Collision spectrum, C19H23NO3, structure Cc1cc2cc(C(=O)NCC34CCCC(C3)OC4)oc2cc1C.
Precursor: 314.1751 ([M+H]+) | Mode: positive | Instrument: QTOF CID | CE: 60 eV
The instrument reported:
173.060 100 C11H9O2+
117.070 98 C9H9+
91.054 49 C7H7+
115.055 43 C9H7+
79.054 20 C6H7+
77.039 14 C6H5+
119.086 8 C9H11+
105.070 5 C8H9+
107.086 2 C8H11+
102.047 2 C8H6+
65.038 2 C5H5+
Collision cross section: 179.3
